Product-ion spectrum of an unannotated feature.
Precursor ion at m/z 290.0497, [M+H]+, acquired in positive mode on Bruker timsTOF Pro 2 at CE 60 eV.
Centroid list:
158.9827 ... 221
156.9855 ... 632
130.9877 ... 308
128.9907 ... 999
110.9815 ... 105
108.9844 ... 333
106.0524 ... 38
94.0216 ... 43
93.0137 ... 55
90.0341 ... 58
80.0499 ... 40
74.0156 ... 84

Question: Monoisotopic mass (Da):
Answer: 289.0418
Question: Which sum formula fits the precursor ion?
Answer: C14H10ClFN3O+
Question: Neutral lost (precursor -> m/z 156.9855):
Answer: C7H7N3
Question: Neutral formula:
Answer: C14H9ClFN3O
Question: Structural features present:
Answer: amide, benzene ring, pyrazole, aryl fluoride, aryl chloride
Question: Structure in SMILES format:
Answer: O=C(Nc1ccc2cn[nH]c2c1)c1c(F)cccc1Cl
Question: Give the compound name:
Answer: 2-chloro-6-fluoro-N-(1H-indazol-6-yl)benzamide
